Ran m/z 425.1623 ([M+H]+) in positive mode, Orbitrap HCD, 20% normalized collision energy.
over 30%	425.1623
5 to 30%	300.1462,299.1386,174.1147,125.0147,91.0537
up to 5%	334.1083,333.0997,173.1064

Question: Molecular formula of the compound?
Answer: C24H25ClN2O3
Question: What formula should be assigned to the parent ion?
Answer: C24H26ClN2O3+
Question: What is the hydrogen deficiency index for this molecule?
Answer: 13
Question: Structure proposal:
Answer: c1cc(Cl)cc(COc2coc(CN3CCN(Cc4ccccc4)CC3)cc2=O)c1
